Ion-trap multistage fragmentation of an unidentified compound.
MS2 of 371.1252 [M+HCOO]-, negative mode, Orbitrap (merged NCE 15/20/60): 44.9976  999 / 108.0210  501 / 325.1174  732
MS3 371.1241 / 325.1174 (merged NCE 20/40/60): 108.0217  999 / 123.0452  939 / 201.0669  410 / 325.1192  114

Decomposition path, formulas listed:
C19H19N2O6-, minus CH2O2 gives C18H17N2O4-
Formula: C18H18N2O4
Smiles: O=C(COc1ccccc1OC)N1c2ccccc2CC1C(N)=O
